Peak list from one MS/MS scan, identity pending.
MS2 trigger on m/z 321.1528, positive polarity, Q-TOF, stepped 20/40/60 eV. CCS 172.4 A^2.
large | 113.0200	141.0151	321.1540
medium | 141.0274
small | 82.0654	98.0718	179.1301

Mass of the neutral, [M+H]+ basis: 321.1528 - 1.0073 = 320.1455 Da
Searched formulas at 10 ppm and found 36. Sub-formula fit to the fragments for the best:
C11H16N10O2 -0.8 ppm, 100%
C16H18F2N4O +2.0 ppm, 100%
C10H20N6O6 +3.4 ppm, 100%
Fragment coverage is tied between C16H18F2N4O and C11H16N10O2; the assignment is C16H18F2N4O (+2.0 ppm, RDBE 9).
Explaining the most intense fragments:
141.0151 C7H3F2O+, loss of C9H16N4
113.0200 C6H3F2+, loss of C10H16N4O
Product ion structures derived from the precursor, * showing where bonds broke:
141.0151 *C(=O)c1ccc(F)c(F)c1
113.0200 *c1ccc(F)c(F)c1
The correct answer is 1-(3,4-difluorobenzoyl)-4-(4-ethyl-4H-1,2,4-triazol-3-yl)piperidine, C16H18F2N4O, SMILES CCn1cnnc1C1CCN(C(=O)c2ccc(F)c(F)c2)CC1.
